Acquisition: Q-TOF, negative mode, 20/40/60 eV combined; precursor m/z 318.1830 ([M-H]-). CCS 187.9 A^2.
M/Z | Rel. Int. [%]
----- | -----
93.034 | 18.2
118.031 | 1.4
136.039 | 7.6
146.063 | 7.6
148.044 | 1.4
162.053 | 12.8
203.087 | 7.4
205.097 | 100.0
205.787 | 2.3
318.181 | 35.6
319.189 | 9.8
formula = C17H25N3O3
rdbe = 7
smiles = CC(C)C(C)NC(=O)N1CCN(C(=O)c2cccc(O)c2)CC1
